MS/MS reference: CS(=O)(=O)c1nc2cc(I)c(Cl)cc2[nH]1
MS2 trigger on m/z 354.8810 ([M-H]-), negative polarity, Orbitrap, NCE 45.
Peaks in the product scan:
- >30%: 101.014 126.904 148.990 227.975 275.894
- 5-30%: 74.003 161.873 354.879
